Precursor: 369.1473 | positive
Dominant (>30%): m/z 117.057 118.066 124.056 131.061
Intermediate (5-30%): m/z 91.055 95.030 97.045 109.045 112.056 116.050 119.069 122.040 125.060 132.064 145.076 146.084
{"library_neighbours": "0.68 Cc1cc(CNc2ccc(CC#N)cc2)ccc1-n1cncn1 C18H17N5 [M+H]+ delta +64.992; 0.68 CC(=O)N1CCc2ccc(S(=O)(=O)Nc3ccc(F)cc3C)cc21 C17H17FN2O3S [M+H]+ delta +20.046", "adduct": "[M+H]+", "formula": "C18H17FN6O2", "smiles": "Cc1ccccc1-c1nnn(CC(=O)NCC(=O)Nc2ccc(F)cc2)n1", "instrument": "Bruker timsTOF Pro 2", "collision_energy": "60 eV", "ccs": "195.3"}
